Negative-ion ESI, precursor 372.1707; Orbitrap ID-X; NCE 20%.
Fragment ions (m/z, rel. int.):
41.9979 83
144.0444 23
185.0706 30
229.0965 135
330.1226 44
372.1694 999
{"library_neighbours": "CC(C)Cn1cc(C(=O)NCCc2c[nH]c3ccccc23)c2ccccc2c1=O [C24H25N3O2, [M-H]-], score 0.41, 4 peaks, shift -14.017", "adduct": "[M-H]-", "candidate_formulas": "C14H29ClFN3O5 (0.0 ppm), C20H27ClF3N (-1.2 ppm), C12H25F2N5O6 (+1.8 ppm), C16H33Cl2NO4 (-1.8 ppm), C23H23N3O2 (-2.8 ppm); 34 CHNOPSFCl formulas within 5 ppm", "formula": "C23H23N3O2", "fragments": "330.1226 C20H16N3O2-; 229.0965 C13H13N2O2-; 185.0706 C11H9N2O-; 41.9979 CNO-", "diagnostic_ions": "41.9979 = cyanate", "class": "Isoquinolines and derivatives / Isoquinolones and derivatives", "groups": "amide, benzene ring, pyridine, indole", "smiles": "CC(C)n1cc(C(=O)NCCc2c[nH]c3ccccc23)c2ccccc2c1=O"}
